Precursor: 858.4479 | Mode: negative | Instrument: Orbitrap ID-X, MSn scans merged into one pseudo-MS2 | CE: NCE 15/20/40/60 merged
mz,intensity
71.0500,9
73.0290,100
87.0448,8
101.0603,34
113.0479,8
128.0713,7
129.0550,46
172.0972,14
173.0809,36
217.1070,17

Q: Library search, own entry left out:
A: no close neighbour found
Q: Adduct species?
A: [M+HCOO]-
Q: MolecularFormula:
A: C41H67NO15
Q: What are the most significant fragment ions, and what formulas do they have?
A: 217.1070 C10H17O5-, 173.0809 C8H13O4-, 129.0550 C6H9O3-, 101.0603 C5H9O2-, 73.0290 C3H5O2-
Q: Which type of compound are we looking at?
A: Organooxygen compounds / Carbohydrates and carbohydrate conjugates
Q: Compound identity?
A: Midecamycin
Q: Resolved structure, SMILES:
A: CCC(=O)OC1CC(=O)OC(C)CC=CC=CC(O)C(C)CC(CC=O)C(OC2OC(C)C(OC3CC(C)(O)C(OC(=O)CC)C(C)O3)C(N(C)C)C2O)C1OC
